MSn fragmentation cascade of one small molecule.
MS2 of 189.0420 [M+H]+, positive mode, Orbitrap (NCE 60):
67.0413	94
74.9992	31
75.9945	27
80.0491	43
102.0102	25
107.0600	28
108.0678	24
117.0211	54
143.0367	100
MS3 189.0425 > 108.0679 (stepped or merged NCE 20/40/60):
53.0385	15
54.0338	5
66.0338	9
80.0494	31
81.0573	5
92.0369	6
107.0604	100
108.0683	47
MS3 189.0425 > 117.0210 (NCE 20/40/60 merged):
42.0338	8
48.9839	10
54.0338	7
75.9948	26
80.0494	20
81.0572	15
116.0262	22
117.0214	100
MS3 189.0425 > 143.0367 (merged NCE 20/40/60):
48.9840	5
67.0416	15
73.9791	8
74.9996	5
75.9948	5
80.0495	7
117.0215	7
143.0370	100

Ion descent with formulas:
C7H10ClN2O2+ -(CH2ClO2)-> C6H8N2+
C7H10ClN2O2+ -(C3H4O2)-> C4H6ClN2+
C7H10ClN2O2+ -(CH2O2)-> C6H8ClN2+
formula	C7H9ClN2O2
smiles	Cc1nn(C(C)C(=O)O)cc1Cl
